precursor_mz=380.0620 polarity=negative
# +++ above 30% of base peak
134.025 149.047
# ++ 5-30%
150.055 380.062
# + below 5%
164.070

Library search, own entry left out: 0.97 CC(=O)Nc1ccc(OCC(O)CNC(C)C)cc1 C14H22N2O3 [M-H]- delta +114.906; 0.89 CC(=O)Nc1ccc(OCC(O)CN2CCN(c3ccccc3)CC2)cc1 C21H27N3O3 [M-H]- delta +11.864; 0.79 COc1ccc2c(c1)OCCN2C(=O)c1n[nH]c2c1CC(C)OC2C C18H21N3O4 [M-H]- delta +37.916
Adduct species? [M-H]-
Elemental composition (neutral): C16H20BrN3O3
Write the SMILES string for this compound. CC(=O)Nc1ccc(OCC(O)Cn2nc(C)c(Br)c2C)cc1
Q: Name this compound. N-{4-[3-(4-bromo-3,5-dimethyl-1H-pyrazol-1-yl)-2-hydroxypropoxy]phenyl}acetamide
Instrument: Bruker timsTOF Pro 2
Which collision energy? stepped 20/40/60 eV
Collision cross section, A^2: 185.0
